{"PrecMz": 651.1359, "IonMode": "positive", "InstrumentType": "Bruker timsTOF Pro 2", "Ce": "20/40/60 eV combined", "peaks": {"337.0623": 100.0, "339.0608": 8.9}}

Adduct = [2M+Na]+
Neutral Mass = 314.0725
Formula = C16H14N2O3S
